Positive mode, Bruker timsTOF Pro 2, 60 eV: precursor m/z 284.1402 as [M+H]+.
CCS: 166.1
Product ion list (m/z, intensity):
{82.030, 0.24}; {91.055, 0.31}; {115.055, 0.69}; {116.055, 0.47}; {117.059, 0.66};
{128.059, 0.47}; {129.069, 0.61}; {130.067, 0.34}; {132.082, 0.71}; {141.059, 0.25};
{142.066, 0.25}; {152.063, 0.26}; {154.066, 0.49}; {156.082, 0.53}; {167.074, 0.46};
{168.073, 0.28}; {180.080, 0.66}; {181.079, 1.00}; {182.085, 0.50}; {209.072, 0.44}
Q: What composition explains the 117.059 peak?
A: C8H7N+
Q: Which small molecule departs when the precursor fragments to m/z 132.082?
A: C7H8N2O2
Q: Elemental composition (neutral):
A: C16H17N3O2
Q: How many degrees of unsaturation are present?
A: 10
Q: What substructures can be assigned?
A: amide, methoxy, benzene ring, pyrimidine
Q: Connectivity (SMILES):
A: COc1cc(C(=O)N2c3ccccc3CC2(C)C)ncn1
Q: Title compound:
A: 1-(6-methoxypyrimidine-4-carbonyl)-2,2-dimethyl-2,3-dihydro-1H-indole
